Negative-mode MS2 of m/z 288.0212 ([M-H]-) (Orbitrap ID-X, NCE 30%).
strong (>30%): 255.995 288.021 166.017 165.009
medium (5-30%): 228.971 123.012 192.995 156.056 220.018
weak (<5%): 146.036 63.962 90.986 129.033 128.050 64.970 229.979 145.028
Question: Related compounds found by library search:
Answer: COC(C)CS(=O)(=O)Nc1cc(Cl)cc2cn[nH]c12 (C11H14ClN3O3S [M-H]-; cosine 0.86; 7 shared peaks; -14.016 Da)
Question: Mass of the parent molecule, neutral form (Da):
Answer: 289.0288
Question: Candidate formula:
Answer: C10H12ClN3O3S
Question: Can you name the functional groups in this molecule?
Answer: methoxy, aniline nitrogen, sulfonamide, benzene ring, pyrazole, aryl chloride
Question: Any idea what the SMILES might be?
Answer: COCCS(=O)(=O)Nc1ccc2[nH]ncc2c1Cl
